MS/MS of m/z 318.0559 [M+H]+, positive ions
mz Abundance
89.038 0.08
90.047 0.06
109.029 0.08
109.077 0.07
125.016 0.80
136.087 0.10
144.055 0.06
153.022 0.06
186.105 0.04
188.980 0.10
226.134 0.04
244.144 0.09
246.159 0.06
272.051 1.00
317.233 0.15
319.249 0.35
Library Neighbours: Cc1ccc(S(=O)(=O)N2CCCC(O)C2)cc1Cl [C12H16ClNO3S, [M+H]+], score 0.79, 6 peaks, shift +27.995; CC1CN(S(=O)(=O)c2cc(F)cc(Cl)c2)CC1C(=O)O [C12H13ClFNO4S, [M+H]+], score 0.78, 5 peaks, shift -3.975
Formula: C13H16ClNO4S
Precursor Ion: C13H17ClNO4S+
Fragments: 272.051 C12H15ClNO2S+; 125.016 C7H6Cl+; 109.029 C6H5O2+; 90.047 C7H6+; 89.038 C7H5+
Smiles: Cc1ccc(Cl)c(S(=O)(=O)N2CCCC2(C)C(=O)O)c1
Instrument: Bruker timsTOF Pro 2
Collision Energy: stepped 20/40/60 eV
Ccs: 172.8
